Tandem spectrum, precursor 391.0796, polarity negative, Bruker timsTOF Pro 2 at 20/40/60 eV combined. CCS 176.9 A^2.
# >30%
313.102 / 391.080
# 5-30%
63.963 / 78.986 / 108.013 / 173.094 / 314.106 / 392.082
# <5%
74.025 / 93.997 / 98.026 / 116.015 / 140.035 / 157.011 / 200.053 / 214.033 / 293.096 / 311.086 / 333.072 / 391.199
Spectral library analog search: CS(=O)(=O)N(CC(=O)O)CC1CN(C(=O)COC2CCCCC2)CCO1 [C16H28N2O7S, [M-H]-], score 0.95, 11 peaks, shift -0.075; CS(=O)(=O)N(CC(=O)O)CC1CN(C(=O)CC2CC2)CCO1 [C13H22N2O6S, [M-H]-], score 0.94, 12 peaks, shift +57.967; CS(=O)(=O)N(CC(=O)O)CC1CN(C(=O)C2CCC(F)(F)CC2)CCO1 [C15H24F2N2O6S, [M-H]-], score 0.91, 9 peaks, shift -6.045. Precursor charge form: [M-H]-. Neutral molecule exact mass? 392.0865. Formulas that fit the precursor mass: C18H12N6O5 (-0.1 ppm), C14H17FN2O10 (+0.4 ppm), C20H15F3O5 (-0.7 ppm), C12H19F3N2O7S (+0.9 ppm); 196 CHNOPSFCl formulas within 10 ppm. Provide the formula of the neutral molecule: C12H19F3N2O7S. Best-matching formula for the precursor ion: C12H18F3N2O7S-. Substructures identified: carboxylic acid; amide; sulfonamide; morpholine; trifluoromethyl. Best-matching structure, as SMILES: CS(=O)(=O)N(CC(=O)O)CC1CN(C(=O)COCC(F)(F)F)CCO1. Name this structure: 2-[N-({4-[2-(2,2,2-trifluoroethoxy)acetyl]morpholin-2-yl}methyl)methanesulfonamido]acetic acid.
